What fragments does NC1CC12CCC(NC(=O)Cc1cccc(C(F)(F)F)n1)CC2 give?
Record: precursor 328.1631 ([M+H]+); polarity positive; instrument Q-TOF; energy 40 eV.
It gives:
Tall, over 30%: 124.1127 [C8H14N+] / 160.0374 [C7H5F3N+]. Medium, 5 to 30%: 79.0557 / 81.0710 [C6H9+] / 188.0325 [C8H5F3NO+]. Short, up to 5%: 82.0662 [C5H8N+] / 95.0865 [C7H11+] / 96.0818 [C6H10N+] / 107.0861 [C8H11+] / 178.0480.
CCS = 169.0
